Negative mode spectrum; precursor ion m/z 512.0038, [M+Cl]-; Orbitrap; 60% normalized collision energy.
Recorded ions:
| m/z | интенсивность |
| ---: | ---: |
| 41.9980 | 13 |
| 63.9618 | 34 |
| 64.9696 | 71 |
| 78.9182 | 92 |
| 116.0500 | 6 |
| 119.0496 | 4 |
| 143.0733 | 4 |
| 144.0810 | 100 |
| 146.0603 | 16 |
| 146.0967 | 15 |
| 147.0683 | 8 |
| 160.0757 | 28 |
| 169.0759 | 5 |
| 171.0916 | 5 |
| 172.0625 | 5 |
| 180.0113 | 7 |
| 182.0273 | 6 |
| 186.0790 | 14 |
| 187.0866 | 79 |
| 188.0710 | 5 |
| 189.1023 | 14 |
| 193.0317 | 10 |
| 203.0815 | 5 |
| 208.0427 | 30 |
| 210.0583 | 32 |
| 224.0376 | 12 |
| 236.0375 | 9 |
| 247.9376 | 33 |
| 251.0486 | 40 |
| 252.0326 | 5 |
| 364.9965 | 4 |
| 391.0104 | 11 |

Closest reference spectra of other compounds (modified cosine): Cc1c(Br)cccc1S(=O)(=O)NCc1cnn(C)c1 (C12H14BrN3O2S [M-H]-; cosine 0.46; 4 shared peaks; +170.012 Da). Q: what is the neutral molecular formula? C20H20BrN3O4S. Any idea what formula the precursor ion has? C20H20BrClN3O4S-. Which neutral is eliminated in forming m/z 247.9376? C13H13ClN2O2. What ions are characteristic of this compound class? 78.9182 = bromide; 41.9980 = cyanate. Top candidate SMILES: CC(=O)Nc1onc(C)c1-c1ccc(C)c(S(=O)(=O)NCc2ccc(Br)cc2)c1. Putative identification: N-[4-(3-{[(4-BROMOPHENYL)METHYL]SULFAMOYL}-4-METHYLPHENYL)-3-METHYL-1,2-OXAZOL-5-YL]ACETAMIDE.
